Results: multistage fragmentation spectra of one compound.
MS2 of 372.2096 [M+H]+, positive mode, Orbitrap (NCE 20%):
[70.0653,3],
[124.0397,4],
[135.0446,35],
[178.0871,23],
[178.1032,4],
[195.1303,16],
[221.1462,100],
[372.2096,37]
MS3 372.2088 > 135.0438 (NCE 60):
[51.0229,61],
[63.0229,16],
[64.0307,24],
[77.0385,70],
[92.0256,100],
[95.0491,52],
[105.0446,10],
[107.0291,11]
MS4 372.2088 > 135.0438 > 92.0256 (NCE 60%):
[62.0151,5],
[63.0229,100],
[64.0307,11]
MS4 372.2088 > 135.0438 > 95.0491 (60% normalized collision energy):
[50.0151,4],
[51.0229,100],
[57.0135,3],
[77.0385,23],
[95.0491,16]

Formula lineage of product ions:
C21H27FN3O2+ -(C13H20FN3)-> C8H7O2+ -(C2H3O)-> C6H4O+
C21H27FN3O2+ -(C13H20FN3)-> C8H7O2+ -(C2O)-> C6H7O+
Determine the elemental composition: C21H26FN3O2. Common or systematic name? N-{1-[5-fluoro-2-(4-methylpiperazin-1-yl)phenyl]ethyl}-2-methoxybenzamide. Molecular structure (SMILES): COc1ccccc1C(=O)NC(C)c1cc(F)ccc1N1CCN(C)CC1.
